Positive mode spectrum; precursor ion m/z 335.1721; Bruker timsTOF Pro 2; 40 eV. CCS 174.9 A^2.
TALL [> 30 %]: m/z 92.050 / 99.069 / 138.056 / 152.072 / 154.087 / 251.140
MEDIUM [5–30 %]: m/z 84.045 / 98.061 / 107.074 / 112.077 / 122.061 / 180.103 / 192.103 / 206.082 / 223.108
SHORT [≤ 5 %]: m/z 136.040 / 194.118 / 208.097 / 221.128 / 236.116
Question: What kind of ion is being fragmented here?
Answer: [M+H]+
Question: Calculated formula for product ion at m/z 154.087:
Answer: C8H12NO2+
Question: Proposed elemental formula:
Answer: C16H22N4O4
Question: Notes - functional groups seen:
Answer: methoxy, tertiary amine, pyridine, morpholine
Question: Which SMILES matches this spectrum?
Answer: COc1ccnc(CN2CCOC(C)C2c2nc(C)no2)c1OC
